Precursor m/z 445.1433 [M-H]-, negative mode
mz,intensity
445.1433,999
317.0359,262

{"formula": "C22H24ClFN4O3", "precursor_ion": "C22H23ClFN4O3-", "name": "Gefitinib", "smiles": "COc1cc2ncnc(Nc3ccc(F)c(Cl)c3)c2cc1OCCCN1CCOCC1", "instrument": "Orbitrap ID-X", "collision_energy": "20% (normalized)"}
